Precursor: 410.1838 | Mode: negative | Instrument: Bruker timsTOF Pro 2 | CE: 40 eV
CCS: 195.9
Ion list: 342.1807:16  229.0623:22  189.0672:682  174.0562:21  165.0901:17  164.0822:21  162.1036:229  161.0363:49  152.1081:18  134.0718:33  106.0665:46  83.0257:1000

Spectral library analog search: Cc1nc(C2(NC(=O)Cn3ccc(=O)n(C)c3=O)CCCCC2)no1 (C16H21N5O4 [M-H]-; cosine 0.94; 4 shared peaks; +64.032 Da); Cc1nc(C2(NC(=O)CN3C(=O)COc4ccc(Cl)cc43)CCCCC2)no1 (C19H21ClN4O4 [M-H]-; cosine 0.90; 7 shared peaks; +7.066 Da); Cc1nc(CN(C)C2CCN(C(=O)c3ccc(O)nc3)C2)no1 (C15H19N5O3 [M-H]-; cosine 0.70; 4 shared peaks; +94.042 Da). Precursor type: [M-H]-. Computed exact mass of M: 411.1907. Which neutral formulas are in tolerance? C21H25N5O4 (+1.0 ppm), C24H24F3N3 (-2.8 ppm), C17H31ClFN3O5 (-6.2 ppm), C26H25N3O2 (-8.8 ppm); 89 CHNOPSFCl formulas within 10 ppm. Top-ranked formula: C21H25N5O4. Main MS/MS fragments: 189.0672 C10H9N2O2-, 162.1036 C9H12N3-, 161.0363 C8H5N2O2-, 106.0665 C7H8N-, 83.0257 C3H3N2O-. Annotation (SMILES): CCn1c(=O)c2ccccc2n(CC(=O)NC2(c3noc(C)n3)CCCCC2)c1=O.
